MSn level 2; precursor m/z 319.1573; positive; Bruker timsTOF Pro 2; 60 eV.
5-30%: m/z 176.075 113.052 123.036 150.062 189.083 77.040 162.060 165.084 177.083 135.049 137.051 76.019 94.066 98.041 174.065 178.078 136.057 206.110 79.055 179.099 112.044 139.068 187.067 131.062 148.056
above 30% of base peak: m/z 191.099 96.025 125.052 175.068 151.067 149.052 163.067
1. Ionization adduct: [M+H]+
2. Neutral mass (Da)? 318.1492
3. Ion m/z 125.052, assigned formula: C6H6FN2+
4. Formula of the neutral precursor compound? C16H19FN4O2
5. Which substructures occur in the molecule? alcohol, aniline nitrogen, pyridine, piperidine, aryl fluoride
6. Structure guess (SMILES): OC1(Cc2nc(C3CC3)no2)CCCN(c2ccc(F)cn2)C1
7. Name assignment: 3-[(3-cyclopropyl-1,2,4-oxadiazol-5-yl)methyl]-1-(5-fluoropyridin-2-yl)piperidin-3-ol
